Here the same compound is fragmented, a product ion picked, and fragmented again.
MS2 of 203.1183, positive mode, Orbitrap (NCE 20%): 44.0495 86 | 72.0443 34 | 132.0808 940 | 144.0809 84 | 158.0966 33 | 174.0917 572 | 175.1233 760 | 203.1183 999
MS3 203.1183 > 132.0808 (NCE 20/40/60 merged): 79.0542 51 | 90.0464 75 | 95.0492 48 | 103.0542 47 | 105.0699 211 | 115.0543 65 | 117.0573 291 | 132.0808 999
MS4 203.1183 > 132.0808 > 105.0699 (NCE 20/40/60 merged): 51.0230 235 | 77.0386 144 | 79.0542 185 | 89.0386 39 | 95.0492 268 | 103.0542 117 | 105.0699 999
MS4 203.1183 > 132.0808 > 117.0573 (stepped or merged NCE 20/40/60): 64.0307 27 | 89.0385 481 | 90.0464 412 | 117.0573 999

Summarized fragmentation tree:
C12H15N2O+ -(C3H5NO)-> C9H10N+ -(CHN)-> C8H9+
C12H15N2O+ -(C3H5NO)-> C9H10N+ -(CH3)-> C8H7N+
adduct: [M+H]+
formula: C12H14N2O
smiles: O=C1CNCC2c3ccccc3CCN12
name: L-Praziquanamine
